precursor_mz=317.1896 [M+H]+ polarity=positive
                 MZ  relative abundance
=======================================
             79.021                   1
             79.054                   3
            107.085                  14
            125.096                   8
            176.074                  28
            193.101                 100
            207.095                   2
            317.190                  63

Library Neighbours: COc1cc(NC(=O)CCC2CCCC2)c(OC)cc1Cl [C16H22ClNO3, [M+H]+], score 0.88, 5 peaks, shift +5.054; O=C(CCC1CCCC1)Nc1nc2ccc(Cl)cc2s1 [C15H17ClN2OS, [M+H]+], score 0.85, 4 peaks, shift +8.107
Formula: C15H28N2O3S
Precursor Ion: C15H29N2O3S+
Groups: amide, sulfonamide, piperidine
Smiles: O=C(CCC1CCCC1)NCC1CCN(S(C)(=O)=O)CC1
Instrument: Orbitrap ID-X
Collision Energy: NCE 20%
